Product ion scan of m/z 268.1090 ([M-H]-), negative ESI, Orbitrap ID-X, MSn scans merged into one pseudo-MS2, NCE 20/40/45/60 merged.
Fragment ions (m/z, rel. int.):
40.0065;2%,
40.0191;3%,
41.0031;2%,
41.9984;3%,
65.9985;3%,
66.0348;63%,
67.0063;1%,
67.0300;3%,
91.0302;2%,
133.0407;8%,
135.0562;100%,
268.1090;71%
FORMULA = C15H15N3O2
SMILES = O=C(NCc1ccccc1)c1cc(=O)[nH]c(C2CC2)n1
